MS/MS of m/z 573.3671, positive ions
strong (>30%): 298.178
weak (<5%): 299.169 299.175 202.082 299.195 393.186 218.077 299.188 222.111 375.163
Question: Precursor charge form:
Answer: [2M+Na]+
Question: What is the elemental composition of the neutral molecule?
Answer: C17H25NO2
Question: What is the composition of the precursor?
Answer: C34H50N2NaO4+
Question: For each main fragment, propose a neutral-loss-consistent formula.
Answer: 298.178 C17H25NNaO2+
Question: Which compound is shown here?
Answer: N-(1-hydroxy-4-methylpentan-2-yl)-2-(2-methylphenyl)cyclopropane-1-carboxamide
Question: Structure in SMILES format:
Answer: Cc1ccccc1C1CC1C(=O)NC(CO)CC(C)C
Question: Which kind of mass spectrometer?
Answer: Bruker timsTOF Pro 2
Question: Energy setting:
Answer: 60 eV
Question: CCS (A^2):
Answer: 253.8
